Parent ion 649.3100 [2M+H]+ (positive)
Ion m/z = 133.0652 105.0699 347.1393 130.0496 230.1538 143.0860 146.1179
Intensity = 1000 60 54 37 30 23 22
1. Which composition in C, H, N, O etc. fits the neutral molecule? C16H24N2O3S
2. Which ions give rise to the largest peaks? 133.0652 C9H9O+, 105.0699 C8H9+
3. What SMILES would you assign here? Cc1ccc(C(=O)N2CCCCC2CNS(C)(=O)=O)c(C)c1
4. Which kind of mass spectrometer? Bruker timsTOF Pro 2
5. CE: 60 eV
6. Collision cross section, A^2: 244.7
